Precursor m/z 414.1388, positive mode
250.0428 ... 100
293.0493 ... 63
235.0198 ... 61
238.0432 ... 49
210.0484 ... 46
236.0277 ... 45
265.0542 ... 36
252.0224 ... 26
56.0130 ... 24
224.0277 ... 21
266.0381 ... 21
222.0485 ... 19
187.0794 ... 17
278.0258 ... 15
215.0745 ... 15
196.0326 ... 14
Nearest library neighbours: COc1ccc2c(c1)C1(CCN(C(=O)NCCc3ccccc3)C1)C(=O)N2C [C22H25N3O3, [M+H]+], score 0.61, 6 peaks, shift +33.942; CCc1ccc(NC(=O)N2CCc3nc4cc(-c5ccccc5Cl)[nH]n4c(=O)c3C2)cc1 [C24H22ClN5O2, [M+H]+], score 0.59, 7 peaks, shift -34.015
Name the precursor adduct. [M+H]+
Proposed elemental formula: C22H21ClFN3O2
Report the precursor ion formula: C22H22ClFN3O2+
Label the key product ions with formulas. 293.0493 C14H11ClFN2O2+; 250.0428 C13H10ClFNO+; 238.0432 C12H10ClFNO+; 236.0277 C12H8ClFNO+; 210.0484 C11H10ClFN+
Calculate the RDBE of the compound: 13
Compound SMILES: Cc1ccc(C)c(NC(=O)N2CCc3c(c(=O)c4ccc(Cl)c(F)c4n3C)C2)c1
Which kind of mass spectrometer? Orbitrap ID-X
Which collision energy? NCE 60
